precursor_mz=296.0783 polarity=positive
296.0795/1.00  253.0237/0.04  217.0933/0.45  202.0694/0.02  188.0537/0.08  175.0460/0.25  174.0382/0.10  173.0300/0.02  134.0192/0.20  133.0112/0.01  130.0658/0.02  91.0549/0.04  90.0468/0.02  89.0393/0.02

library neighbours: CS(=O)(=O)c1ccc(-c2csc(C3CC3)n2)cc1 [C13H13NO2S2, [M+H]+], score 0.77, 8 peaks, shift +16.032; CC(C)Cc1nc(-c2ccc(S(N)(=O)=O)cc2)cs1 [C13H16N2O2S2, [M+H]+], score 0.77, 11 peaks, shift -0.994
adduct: [M+H]+
formula: C14H17NO2S2
precursor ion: C14H18NO2S2+
smiles: c1cc(-c2csc(CCCC)n2)ccc1S(C)(=O)=O
instrument: Bruker timsTOF Pro 2
collision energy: stepped 20/40/60 eV
ccs: 176.2
